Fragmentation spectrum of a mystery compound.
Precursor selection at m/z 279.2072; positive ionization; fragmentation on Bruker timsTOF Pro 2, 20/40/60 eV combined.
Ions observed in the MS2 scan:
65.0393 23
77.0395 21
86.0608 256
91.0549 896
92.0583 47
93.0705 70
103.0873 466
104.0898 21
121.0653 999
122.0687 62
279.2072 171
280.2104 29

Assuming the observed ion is [M+H]+, M is 279.2072 - 1.0073 = 278.1999 Da.
Within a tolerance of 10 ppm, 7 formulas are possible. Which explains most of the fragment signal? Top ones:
C16H26N2O2 +1.8 ppm, 96%
C13H27FN2O3 -2.3 ppm, 30%
C11H27ClN6 +4.9 ppm, 60%
Formula C16H26N2O2 matches the most product ion signal (+1.8 ppm, 5 rings plus double bonds).
How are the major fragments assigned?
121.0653 C8H9O+, loss of C8H18N2O
103.0873 C4H11N2O+, loss of C12H16O
93.0705 C7H9+, loss of C9H18N2O2
91.0549 C7H7+, loss of C9H20N2O2; benzyl/tropylium
86.0608 C4H8NO+, loss of C12H19NO
Fragment-to-structure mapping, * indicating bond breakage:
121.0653 *Cc1ccccc1OC
103.0873 *NC(=O)N(C)CC
93.0705 *Cc1ccccc1*
91.0549 *Cc1ccccc1*
We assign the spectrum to 3-ethyl-1-[1-(2-methoxyphenyl)-3-methylbutan-2-yl]-3-methylurea, formula C16H26N2O2, SMILES c1(CC(NC(=O)N(C)CC)C(C)C)ccccc1OC.
